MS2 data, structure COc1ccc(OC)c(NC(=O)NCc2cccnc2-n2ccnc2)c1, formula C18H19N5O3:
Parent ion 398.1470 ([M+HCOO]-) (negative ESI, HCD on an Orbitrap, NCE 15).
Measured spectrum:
+++ [>30%]:
199.0619 [C10H7N4O-]	352.1411 [C18H18N5O3-]
++ [5-30%]:
44.9977	67.0297 [C3H3N2-]	152.0712 [C8H10NO2-]
+ [<5%]:
284.1037 [C15H14N3O3-]
